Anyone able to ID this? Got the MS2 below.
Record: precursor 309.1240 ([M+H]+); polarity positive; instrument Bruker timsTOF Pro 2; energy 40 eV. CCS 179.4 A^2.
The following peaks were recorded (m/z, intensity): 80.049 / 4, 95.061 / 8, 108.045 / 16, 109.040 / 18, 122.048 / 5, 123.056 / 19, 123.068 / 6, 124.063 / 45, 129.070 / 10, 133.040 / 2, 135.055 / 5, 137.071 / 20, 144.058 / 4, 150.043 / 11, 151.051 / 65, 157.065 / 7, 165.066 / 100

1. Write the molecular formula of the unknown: C18H16N2O3
2. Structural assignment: COc1ccc(NC(=O)COc2ccc3ccccc3c2)cn1
